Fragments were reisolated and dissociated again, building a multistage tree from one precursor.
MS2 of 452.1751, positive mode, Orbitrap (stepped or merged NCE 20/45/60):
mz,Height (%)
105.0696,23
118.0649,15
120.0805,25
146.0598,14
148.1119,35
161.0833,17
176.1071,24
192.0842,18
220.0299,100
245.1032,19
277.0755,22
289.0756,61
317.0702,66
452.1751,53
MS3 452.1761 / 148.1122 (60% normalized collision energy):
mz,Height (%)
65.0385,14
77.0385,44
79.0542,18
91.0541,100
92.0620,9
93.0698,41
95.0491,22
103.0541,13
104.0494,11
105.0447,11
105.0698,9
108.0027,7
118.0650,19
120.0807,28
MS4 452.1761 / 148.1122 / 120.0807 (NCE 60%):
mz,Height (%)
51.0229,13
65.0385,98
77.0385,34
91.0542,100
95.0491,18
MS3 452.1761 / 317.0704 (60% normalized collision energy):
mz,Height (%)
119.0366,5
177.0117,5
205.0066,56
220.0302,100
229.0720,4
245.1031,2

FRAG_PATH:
C23H26N5O3S+, minus C13H12N4O3S gives C10H14N+, minus C2H4 gives C8H10N+
C23H26N5O3S+, minus C9H13N gives C14H13N4O3S+
{"adduct": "[M+H]+", "formula": "C23H25N5O3S", "smiles": "COc1cc2nc(SCC(=O)N(CC)c3cccc(C)c3)n3nc(C)nc3c2cc1OC"}
